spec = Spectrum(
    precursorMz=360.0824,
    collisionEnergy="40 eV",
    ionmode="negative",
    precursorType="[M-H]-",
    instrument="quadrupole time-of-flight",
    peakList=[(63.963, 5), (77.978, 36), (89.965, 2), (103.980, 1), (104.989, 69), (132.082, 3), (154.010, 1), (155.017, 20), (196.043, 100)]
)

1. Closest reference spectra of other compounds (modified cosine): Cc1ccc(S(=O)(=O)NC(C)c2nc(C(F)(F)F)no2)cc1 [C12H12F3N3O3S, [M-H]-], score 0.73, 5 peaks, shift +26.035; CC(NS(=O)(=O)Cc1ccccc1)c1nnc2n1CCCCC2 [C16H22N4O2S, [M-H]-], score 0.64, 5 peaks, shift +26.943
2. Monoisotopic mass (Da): 361.0896
3. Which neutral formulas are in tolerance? C17H16FN3O3S (+0.1 ppm), C16H21ClFNO3S (-5.0 ppm), C11H21ClFN3O5S (+6.2 ppm), C14H20ClN3O4S (+9.3 ppm); 110 CHNOPSFCl formulas within 10 ppm
4. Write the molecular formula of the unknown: C17H16FN3O3S
5. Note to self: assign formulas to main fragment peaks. 196.043 C9H10NO2S-; 155.017 C7H7O2S-; 104.989 C2H3NO2S-; 77.978 CH2O2S-; 63.963 O2S-
6. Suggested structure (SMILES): CC(NS(=O)(=O)Cc1ccccc1)c1nc(-c2ccc(F)cc2)no1
7. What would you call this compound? N-{1-[3-(4-fluorophenyl)-1,2,4-oxadiazol-5-yl]ethyl}-1-phenylmethanesulfonamide
